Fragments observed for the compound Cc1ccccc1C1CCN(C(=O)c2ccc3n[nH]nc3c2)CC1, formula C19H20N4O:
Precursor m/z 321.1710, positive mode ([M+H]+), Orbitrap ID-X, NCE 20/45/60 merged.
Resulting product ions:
# >30%
105.0695 [C8H9+] / 146.0346 [C7H4N3O+] / 321.1710 [C19H21N4O+]
# 5-30%
84.0804 [C5H10N+] / 90.0335 [C6H4N+] / 91.0539 [C7H7+] / 117.0696 [C9H9+] / 118.0284 / 129.0695 [C10H9+] / 131.0853 [C10H11+] / 144.0931 [C11H12+] / 159.1167 [C12H15+]
